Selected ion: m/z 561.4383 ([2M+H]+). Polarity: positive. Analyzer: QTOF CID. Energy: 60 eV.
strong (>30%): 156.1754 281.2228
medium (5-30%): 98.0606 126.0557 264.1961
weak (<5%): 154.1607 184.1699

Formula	C16H28N2O2
Smiles	CCC1(CC)CCCN(C(=O)C2CCNC(=O)C2)CC1
Name	4-(4,4-diethylazepane-1-carbonyl)piperidin-2-one
